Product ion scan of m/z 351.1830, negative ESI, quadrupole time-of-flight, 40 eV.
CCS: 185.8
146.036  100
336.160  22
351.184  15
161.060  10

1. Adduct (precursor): [M-H]-
2. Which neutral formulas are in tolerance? C20H24N4O2 (+1.0 ppm), C14H30Cl2N6 (-1.8 ppm), C10H25FN10OS (-4.2 ppm), C8H21F5N10 (+9.1 ppm); 40 CHNOPSFCl formulas within 10 ppm
3. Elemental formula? C20H24N4O2
4. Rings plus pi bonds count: 11
5. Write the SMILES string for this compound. c1ccc(C2CCN(Cc3nc4ccc(OC)nc4[nH]3)CC2)cc1OC
